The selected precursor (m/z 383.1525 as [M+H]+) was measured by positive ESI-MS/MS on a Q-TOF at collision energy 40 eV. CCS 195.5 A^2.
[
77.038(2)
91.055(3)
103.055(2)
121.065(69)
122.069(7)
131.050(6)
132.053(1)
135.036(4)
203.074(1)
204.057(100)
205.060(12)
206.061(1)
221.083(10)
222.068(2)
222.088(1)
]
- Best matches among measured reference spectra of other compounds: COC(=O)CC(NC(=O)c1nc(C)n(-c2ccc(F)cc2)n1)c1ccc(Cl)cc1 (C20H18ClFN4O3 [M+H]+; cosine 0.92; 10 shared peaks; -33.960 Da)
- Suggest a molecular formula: C20H19FN4O3
- Are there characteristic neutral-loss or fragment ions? 91.055 = benzyl/tropylium, 77.038 = phenyl
- Compound: methyl 3-{[1-(4-fluorophenyl)-5-methyl-1H-1,2,4-triazol-3-yl]formamido}-3-phenylpropanoate
- Candidate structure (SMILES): COC(=O)CC(NC(=O)c1nc(C)n(-c2ccc(F)cc2)n1)c1ccccc1
